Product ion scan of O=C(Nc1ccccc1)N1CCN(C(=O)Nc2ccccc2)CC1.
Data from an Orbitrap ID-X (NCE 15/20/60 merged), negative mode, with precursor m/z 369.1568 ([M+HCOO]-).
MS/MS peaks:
Big peaks (over 30%):
204.1133
Mid-size peaks (5 to 30%):
92.0500, 118.0293, 323.1502
Small peaks (up to 5%):
41.9981, 44.9977, 81.0453
